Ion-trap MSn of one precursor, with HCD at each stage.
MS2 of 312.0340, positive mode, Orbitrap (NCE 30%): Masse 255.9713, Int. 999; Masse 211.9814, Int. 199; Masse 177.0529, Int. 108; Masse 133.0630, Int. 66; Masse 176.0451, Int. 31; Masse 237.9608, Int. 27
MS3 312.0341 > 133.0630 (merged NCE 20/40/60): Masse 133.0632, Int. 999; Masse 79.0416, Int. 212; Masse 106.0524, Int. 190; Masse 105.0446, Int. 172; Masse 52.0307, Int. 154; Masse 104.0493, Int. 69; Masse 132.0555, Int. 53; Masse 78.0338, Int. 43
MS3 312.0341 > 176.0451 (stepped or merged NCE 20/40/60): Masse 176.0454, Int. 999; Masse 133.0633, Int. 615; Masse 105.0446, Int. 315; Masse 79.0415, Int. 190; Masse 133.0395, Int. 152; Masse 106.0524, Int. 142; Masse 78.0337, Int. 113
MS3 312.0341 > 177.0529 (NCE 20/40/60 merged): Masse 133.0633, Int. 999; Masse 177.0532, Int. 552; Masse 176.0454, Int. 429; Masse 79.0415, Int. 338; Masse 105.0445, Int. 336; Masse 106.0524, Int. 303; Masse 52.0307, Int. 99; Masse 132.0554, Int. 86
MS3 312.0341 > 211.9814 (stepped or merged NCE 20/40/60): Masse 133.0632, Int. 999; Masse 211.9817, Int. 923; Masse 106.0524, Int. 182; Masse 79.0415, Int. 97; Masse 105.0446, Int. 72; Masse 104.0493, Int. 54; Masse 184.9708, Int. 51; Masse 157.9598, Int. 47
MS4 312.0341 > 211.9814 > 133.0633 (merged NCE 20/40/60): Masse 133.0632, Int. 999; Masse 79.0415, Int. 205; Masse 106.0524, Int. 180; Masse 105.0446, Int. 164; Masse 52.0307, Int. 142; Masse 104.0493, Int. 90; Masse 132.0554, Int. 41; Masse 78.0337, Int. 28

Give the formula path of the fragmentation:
C12H15BrN3O2+ -(C5H8BrO2)-> C7H7N3+
C12H15BrN3O2+ -(C4H9Br)-> C8H6N3O2+
C12H15BrN3O2+ -(C4H8Br)-> C8H7N3O2+
C12H15BrN3O2+ -(C5H8O2)-> C7H7BrN3+ -(Br)-> C7H7N3+
- What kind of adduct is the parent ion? [M+H]+
- Neutral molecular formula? C12H14BrN3O2
- In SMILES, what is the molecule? O(C(=O)Nc1cc2cn[nH]c2cc1Br)C(C)(C)C
